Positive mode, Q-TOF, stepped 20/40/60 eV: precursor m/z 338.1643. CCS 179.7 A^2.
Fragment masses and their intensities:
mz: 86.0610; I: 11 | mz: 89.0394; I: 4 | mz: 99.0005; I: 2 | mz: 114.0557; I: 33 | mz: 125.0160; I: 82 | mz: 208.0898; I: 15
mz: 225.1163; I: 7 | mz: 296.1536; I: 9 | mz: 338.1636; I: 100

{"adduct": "[M+H]+", "precursor_ion": "C17H25ClN3O2+", "neutral_losses": "C2H2O (ketene) to 296.1536", "formula": "C17H24ClN3O2", "groups": "amide; tertiary amine; benzene ring; piperidine; aryl chloride", "smiles": "CC(=O)N(C)CC(=O)NC1CCN(Cc2ccc(Cl)cc2)CC1", "name": "N-{1-[(4-chlorophenyl)methyl]piperidin-4-yl}-2-(N-methylacetamido)acetamide"}
